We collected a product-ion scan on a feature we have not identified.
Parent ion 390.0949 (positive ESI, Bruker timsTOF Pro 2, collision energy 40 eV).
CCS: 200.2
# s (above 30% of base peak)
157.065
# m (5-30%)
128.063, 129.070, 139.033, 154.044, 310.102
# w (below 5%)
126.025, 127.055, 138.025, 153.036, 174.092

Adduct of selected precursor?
[M+H]+
Write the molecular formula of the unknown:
C18H19N3O3S2
Canonical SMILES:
CS(=O)(=O)Nc1nc2c(s1)CN(C(=O)c1ccc3c(c1)CCC=C3)CC2
